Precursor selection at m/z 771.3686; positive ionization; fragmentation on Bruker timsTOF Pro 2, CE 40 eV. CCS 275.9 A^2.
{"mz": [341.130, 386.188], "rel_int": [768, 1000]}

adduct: [2M+H]+
formula: C21H24FN3O3
smiles: CCNC(=O)c1ccc(C)c(NC(=O)c2cc(F)cc(N3CCOCC3)c2)c1
